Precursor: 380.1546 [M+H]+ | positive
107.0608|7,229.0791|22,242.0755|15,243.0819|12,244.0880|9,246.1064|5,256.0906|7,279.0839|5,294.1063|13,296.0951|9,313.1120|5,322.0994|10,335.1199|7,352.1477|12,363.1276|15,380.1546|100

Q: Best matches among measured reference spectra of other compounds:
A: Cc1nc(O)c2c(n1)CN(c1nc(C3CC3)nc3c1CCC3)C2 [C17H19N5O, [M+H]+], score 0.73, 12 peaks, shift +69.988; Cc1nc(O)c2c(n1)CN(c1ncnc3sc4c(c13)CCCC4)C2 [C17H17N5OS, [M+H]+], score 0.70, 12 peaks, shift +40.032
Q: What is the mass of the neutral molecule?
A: 379.1467
Q: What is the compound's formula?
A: C20H21N5OS
Q: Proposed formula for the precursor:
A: C20H22N5OS+
Q: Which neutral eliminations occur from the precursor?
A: H3N (ammonia) to 363.1276
Q: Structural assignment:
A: Cc1nc(O)c2c(n1)CN(c1nc(C3CC3)nc3sc4c(c13)CCCC4)C2
Q: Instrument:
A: Bruker timsTOF Pro 2
Q: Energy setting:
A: 40 eV
Q: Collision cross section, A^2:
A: 196.2
